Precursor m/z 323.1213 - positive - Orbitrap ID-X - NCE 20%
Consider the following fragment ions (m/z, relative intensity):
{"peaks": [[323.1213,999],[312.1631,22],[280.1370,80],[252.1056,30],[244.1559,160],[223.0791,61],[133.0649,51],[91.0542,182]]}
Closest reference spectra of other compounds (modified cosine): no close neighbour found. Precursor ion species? [M+H]+. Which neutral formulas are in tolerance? C19H18N2OS (+0.1 ppm), C17H20FO3P (+1.9 ppm), C11H22N4O3S2 (+2.1 ppm), C10H18F4N2O5 (-3.6 ppm), C14H18F4N2S (+4.2 ppm); 30 CHNOPSFCl formulas within 5 ppm. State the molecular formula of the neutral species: C19H18N2OS. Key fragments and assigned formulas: 133.0649 C9H9O+; 91.0542 C7H7+. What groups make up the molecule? amide; benzene ring; thiazole. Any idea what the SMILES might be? Cc1nc(-c2ccc(NC(=O)c3ccc(C)c(C)c3)cc2)cs1.
